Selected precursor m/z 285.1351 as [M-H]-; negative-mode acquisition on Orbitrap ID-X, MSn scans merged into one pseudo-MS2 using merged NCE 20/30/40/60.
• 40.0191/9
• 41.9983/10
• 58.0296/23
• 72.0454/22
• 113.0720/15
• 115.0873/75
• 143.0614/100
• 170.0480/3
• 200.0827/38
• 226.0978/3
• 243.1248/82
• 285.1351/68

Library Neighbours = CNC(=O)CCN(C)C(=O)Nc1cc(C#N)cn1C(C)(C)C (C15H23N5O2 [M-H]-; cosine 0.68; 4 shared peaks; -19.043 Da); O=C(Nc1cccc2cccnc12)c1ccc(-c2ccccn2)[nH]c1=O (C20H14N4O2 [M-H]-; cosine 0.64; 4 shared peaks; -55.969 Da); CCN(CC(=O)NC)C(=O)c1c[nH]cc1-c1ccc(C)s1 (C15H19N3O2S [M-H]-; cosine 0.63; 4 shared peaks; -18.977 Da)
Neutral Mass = 286.1430
Formula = C15H18N4O2
Fragments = 243.1248 C13H15N4O-; 143.0614 C9H7N2-; 115.0873 C5H11N2O-
Diagnostic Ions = 41.9983 = cyanate
Groups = amide; benzene ring; imidazole
Smiles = N(CCN(C)C(=O)c1ccccc1-c1ncc[nH]1)C(C)=O
